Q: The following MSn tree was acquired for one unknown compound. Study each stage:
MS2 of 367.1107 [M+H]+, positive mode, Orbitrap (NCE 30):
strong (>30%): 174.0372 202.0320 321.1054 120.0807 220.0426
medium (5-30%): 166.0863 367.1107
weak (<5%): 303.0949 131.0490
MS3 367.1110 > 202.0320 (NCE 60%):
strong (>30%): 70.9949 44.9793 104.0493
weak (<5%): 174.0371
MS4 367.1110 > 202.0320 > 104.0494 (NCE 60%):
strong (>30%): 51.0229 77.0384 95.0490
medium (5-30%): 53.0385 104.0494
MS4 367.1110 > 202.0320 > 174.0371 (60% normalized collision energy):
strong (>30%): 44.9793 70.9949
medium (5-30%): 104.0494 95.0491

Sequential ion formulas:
C20H19N2O3S+ -(C9H11NO2)-> C11H8NOS+ -(CO)-> C10H8NS+
{"formula": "C20H18N2O3S", "smiles": "O=C(Cc1csc(-c2ccccc2)n1)NC(Cc1ccccc1)C(=O)O"}
